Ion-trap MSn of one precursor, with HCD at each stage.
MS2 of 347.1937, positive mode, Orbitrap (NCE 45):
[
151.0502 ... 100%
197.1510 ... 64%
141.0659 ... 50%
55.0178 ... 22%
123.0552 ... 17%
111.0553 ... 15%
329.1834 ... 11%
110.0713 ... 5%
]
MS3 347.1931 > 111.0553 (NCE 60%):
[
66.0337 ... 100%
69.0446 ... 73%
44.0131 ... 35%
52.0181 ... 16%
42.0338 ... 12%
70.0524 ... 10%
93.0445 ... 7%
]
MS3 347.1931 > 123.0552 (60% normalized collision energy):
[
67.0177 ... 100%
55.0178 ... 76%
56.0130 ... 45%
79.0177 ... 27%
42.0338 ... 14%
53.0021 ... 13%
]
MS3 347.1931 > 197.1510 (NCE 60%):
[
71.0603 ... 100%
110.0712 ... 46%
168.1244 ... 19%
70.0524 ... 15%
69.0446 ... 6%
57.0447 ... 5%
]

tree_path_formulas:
C15H23N8O2+ -(C10H16N6O)-> C5H7N2O+
C15H23N8O2+ -(C9H16N6O)-> C6H7N2O+
C15H23N8O2+ -(C7H6N2O2)-> C8H17N6+
Question: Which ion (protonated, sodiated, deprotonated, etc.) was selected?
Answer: [M+H]+
Question: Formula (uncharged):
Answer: C15H22N8O2
Question: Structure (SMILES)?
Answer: Cc1cc(=O)n(CC(=O)NCc2nc(N(C)C)nc(N(C)C)n2)cn1
